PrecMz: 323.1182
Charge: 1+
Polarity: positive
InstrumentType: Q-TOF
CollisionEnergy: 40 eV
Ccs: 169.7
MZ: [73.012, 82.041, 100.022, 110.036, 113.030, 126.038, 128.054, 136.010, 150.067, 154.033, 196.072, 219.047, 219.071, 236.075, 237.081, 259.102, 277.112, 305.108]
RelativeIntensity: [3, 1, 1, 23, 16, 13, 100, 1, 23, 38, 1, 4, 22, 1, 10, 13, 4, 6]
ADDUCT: [M+H]+
FORMULA: C14H18N4O3S
GROUPS: carboxylic acid, amide, pyrazole, thiazole
SMILES: CCc1nc(C)c(C(=O)Nc2ccn(C(C)(C)C(=O)O)n2)s1
